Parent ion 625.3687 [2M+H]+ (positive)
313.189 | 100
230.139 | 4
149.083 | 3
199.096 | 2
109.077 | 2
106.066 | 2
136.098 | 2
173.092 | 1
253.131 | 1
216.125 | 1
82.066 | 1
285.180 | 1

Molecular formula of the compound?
C15H20N8
What's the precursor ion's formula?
C30H41N16+
Please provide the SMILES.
Cc1cn2nc(NC3CCN(Cc4cnnn4C)C3)ccc2n1
MS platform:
Bruker timsTOF Pro 2
Collision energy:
stepped 20/40/60 eV
Collision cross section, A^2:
234.9
